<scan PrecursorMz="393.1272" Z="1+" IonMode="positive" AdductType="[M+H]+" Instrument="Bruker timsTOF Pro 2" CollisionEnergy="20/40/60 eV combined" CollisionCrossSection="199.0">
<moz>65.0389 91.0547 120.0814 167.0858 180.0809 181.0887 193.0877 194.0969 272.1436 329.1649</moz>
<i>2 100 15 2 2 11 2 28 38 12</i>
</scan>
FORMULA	C22H20N2O3S
SMILES	O=C(CNS(=O)(=O)Cc1ccccc1)Nc1ccc2c(c1)Cc1ccccc1-2
NAME	N-(9H-fluoren-2-yl)-2-(phenylmethanesulfonamido)acetamide
